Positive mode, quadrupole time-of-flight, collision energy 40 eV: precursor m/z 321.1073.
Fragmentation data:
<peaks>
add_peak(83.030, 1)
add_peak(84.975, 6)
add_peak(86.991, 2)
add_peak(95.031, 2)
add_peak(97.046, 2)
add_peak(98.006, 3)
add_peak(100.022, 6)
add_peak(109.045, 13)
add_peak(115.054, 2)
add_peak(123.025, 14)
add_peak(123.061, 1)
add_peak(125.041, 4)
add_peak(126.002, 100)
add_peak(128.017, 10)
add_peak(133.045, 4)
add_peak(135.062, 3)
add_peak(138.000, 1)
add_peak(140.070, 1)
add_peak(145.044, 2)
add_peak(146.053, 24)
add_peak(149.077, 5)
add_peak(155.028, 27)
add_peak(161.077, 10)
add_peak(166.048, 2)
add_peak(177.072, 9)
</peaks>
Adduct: [M+H]+
Formula: C16H17FN2O2S
Smiles: Cc1nscc1C(=O)NCC1CCOC1c1ccc(F)cc1
